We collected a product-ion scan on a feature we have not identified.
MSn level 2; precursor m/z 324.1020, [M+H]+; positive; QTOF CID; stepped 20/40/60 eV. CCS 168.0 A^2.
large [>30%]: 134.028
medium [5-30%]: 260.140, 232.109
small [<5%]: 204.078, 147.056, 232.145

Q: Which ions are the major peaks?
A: 260.140 C14H18N3O2+; 232.109 C12H14N3O2+; 204.078 C10H10N3O2+; 147.056 C8H7N2O+; 134.028 C4H8NO2S+
Q: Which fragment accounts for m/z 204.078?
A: C10H10N3O2+
Q: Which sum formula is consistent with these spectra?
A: C14H17N3O4S
Q: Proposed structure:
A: CCOc1ccccc1-c1noc(CN2CCCS2(=O)=O)n1
